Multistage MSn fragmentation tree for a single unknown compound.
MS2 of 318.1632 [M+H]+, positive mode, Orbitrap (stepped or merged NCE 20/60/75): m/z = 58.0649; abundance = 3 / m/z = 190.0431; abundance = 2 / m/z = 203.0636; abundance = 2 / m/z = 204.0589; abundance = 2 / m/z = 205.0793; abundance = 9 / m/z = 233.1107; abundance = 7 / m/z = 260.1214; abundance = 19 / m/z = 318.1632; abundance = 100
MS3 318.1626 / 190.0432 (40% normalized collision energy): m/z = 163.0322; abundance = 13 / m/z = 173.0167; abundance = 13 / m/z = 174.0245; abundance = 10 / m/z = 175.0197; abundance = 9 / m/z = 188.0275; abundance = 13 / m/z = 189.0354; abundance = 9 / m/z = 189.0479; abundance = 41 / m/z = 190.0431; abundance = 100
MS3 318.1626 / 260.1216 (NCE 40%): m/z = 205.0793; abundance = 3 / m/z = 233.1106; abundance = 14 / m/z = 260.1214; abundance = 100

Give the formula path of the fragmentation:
C17H24N3OS+, minus C8H16O gives C9H8N3S+
C17H24N3OS+, minus C3H6O gives C14H18N3S+
Formula	C17H23N3OS
Smiles	CC1CN(c2ncnc3sc4c(c23)CCCCC4)CC(C)O1
